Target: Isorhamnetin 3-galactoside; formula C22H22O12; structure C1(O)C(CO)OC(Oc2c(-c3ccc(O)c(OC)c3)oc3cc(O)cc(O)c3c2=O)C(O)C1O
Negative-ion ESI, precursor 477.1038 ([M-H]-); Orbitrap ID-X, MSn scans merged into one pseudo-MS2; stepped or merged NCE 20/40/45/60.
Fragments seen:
199.0395;178  214.0264;147  242.0210;422  243.0286;999  257.0442;288[C14H9O5-]  270.0154;584[C14H6O6-]  271.0232;552[C14H7O6-]  285.0387;631[C15H9O6-]
